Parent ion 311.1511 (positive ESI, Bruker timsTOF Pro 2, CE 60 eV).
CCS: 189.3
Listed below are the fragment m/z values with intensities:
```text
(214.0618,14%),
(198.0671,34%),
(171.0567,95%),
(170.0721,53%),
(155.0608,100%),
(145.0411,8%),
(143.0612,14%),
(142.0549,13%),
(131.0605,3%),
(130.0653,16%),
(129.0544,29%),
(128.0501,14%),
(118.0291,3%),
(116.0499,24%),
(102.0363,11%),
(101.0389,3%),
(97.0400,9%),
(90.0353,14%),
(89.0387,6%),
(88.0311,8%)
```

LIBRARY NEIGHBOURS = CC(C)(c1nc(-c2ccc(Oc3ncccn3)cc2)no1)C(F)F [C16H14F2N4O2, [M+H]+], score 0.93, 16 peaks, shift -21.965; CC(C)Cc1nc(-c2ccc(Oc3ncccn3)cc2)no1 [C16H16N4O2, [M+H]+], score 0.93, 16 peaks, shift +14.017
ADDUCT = [M+H]+
FORMULA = C17H18N4O2
NAME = 2-{4-[5-(2,2-dimethylpropyl)-1,2,4-oxadiazol-3-yl]phenoxy}pyrimidine
SMILES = c1(-c2noc(CC(C)(C)C)n2)ccc(Oc2ncccn2)cc1
